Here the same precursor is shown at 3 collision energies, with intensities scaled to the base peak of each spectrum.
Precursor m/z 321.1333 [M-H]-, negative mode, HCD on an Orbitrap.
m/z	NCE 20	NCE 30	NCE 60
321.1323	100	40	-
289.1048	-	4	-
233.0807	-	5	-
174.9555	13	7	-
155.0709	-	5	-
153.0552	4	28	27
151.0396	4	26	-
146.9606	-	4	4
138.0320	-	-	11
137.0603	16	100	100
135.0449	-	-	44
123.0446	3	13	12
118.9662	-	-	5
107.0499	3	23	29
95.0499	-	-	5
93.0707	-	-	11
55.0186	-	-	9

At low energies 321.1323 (C17H21O6-) dominates the spectrum; 137.0603 (C8H9O2-) does so at high energies.
1. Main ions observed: 153.0552 C8H9O3-; 151.0396 C8H7O3-; 138.0320 C7H6O3-; 137.0603 C8H9O2-; 135.0449 C8H7O2-; 123.0446 C7H7O2-; 107.0499 C7H7O-; 93.0707 C7H9-
2. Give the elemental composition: C17H22O6
3. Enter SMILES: COC1(C)C(O)C(=O)C(C)=C(Oc2cc(C)cc(O)c2C)C1O
4. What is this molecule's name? 4,6-dihydroxy-3-(3-hydroxy-2,5-dimethylphenoxy)-5-methoxy-2,5-dimethylcyclohex-2-en-1-one
